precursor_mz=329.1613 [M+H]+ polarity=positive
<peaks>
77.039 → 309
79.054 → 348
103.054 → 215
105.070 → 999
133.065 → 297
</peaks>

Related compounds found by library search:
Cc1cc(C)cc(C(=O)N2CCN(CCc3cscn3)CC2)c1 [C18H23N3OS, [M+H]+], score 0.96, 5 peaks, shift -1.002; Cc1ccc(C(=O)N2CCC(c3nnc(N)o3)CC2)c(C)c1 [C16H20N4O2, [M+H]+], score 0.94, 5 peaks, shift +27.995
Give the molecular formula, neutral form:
C17H20N4O3
Looking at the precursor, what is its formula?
C17H21N4O3+
For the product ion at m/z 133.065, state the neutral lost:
C8H12N4O2
Diagnostic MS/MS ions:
77.039 = phenyl
Any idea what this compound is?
1-[1-(3,4-dimethylbenzoyl)piperidin-3-yl]-1H-1,2,3-triazole-4-carboxylic acid
Predicted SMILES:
c1cc(C)c(C)cc1C(=O)N1CCCC(n2cc(C(=O)O)nn2)C1
Instrument:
Bruker timsTOF Pro 2
CE:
60 eV
Collision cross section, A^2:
181.6
